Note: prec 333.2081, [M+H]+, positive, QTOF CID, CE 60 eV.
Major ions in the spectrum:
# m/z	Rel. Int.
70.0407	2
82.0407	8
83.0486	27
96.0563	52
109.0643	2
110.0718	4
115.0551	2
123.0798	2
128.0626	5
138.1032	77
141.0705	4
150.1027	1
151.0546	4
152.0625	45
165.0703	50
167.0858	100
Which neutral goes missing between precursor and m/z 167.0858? C8H14N4
Identify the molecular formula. C21H24N4
Total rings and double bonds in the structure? 12
Q: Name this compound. ({[1,1'-biphenyl]-4-yl}methyl)({5H,6H,7H,8H,9H-[1,2,4]triazolo[4,3-a]azepin-3-yl}methyl)amine
Elucidated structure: c1ccc(-c2ccc(CNCc3nnc4n3CCCCC4)cc2)cc1
